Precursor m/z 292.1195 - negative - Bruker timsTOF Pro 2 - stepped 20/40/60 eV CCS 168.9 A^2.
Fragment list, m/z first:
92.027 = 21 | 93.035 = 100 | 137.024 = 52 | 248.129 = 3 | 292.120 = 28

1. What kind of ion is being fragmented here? [M-H]-
2. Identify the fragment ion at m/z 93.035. C6H5O-
3. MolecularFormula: C15H19NO5
4. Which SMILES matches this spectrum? O=C(O)c1ccc(OCCNC(=O)C2CCOCC2)cc1
5. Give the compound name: 4-{2-[(oxan-4-yl)formamido]ethoxy}benzoic acid
